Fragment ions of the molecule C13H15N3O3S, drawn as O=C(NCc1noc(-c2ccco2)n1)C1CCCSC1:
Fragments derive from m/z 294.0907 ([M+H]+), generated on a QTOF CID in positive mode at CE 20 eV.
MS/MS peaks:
strong (>30%): 101.042 [C5H9S+] 166.062 [C7H8N3O2+] 294.089
medium (5-30%): 129.038 [C6H9OS+] 215.095
weak (<5%): 187.100 276.080 [C13H14N3O2S+]
CCS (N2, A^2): 166.5
